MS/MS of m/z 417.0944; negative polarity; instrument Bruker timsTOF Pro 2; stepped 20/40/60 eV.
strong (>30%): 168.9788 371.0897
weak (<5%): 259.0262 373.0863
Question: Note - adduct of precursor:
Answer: [M+HCOO]-
Question: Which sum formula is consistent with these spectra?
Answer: C16H16ClF3N4O
Question: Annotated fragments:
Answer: 371.0897 C16H15ClF3N4O-; 168.9788 C4HClF3N2-
Question: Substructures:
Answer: amide, secondary amine, benzene ring, pyrrolidine, pyrazole, trifluoromethyl, aryl chloride
Question: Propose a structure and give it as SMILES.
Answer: O=C(NC1CCNC1)c1ccc(Cn2cc(Cl)c(C(F)(F)F)n2)cc1
Question: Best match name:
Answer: 4-{[4-chloro-3-(trifluoromethyl)-1H-pyrazol-1-yl]methyl}-N-(pyrrolidin-3-yl)benzamide
